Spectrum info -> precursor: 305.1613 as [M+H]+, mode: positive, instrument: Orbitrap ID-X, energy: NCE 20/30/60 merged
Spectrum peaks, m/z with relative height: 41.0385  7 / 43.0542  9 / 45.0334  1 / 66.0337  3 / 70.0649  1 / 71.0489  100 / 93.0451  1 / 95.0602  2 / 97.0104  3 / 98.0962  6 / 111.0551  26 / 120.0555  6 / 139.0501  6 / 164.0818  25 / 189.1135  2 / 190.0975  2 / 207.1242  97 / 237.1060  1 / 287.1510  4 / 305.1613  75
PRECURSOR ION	C15H21N4O3+
FRAGMENTS	207.1242 C10H15N4O+, 164.0818 C8H10N3O+, 139.0501 C6H7N2O2+, 120.0555 C6H6N3+, 111.0551 C5H7N2O+, 71.0489 C4H7O+, 43.0542 C3H7+, 41.0385 C3H5+
FORMULA	C15H20N4O3
SMILES	Cc1cncc(C(=O)N2CCN(C(=O)C3CCCO3)CC2)n1
